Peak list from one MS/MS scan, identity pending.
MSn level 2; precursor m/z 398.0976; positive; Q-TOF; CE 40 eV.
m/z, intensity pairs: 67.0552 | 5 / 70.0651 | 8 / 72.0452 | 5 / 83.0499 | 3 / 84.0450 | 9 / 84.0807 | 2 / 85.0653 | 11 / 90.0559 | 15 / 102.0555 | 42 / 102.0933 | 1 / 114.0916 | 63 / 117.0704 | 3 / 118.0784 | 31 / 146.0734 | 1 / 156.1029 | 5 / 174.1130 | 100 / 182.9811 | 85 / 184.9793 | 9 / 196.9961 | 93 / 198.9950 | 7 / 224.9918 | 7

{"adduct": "[M+H]+", "formula": "C18H24BrNO4", "smiles": "Cc1cc(CCC(=O)N(CCC(=O)O)C2CCOCC2)ccc1Br"}
